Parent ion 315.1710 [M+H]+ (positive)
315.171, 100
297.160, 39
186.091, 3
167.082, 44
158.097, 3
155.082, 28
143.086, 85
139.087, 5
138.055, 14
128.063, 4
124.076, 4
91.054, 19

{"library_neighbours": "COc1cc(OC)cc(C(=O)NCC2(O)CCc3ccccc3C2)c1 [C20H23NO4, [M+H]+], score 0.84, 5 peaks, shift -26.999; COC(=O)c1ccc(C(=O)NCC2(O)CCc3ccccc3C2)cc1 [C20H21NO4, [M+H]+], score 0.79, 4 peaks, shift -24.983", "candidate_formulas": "C11H28ClN4O2P (-0.4 ppm), C9H24FN6O3P (+1.8 ppm), C18H22N2O3 (+2.2 ppm); 36 CHNOPSFCl formulas within 10 ppm", "formula": "C18H22N2O3", "rdbe": "9", "smiles": "CC(C)c1cc(C(=O)N2CCC(CO)(c3ccccc3)C2)no1", "instrument": "Bruker timsTOF Pro 2", "collision_energy": "20 eV", "ccs": "177.2"}
